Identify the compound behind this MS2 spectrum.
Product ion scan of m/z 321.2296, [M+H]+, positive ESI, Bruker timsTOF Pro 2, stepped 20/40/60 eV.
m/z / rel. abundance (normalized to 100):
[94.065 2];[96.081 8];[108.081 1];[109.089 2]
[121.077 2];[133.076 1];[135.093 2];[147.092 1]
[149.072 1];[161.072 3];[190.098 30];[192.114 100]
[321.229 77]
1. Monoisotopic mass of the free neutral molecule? 320.2212
2. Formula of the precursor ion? C17H29N4O2+
3. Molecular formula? C17H28N4O2
4. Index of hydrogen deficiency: 6
5. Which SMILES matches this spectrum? CC1CC(CNC(=O)c2c[nH]c(C3CCN(C)CC3)n2)C(C)O1
6. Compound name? N-[(2,5-dimethyloxolan-3-yl)methyl]-2-(1-methylpiperidin-4-yl)-1H-imidazole-4-carboxamide
